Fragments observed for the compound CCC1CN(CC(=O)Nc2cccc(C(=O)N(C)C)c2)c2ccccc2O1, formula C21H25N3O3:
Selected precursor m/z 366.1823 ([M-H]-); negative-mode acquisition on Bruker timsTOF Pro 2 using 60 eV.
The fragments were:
-----
90.0359		0.021 (C6H4N-)
91.0430		0.280 (C6H5N-)
92.0516		0.348 (C6H6N-)
93.0340		0.056 (C6H5O-)
105.0590		0.274 (C7H7N-)
107.0379		0.054 (C6H5NO-)
108.0460		0.040 (C6H6NO-)
118.0306		0.367 (C7H4NO-)
120.0462		0.315 (C7H6NO-)
133.0770		0.078 (C8H9N2-)
135.0927		0.244 (C8H11N2-)
148.0652		0.051 (C8H8N2O-)
161.0723		0.109 (C9H9N2O-)
163.0884		1.000 (C9H11N2O-)
203.0831		0.025 (C11H11N2O2-)
-----
